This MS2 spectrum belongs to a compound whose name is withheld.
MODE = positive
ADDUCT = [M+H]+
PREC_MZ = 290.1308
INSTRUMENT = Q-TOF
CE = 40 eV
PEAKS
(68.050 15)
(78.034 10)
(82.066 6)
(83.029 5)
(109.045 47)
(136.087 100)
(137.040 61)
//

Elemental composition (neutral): C15H16FN3O2
Structure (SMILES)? Cc1cc(F)cc(C(=O)OCc2nnc(C)n2C2CC2)c1
